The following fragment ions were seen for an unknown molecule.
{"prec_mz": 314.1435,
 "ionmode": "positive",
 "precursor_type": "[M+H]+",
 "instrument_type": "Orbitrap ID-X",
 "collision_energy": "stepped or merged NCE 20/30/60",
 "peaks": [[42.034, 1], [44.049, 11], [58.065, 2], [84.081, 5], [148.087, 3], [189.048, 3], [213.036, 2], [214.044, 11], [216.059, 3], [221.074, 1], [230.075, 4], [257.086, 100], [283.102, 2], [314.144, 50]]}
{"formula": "C16H19N5S", "smiles": "Cc1cc(C)c2c(n1)sc1c(N3CCN(C)CC3)ncnc12"}
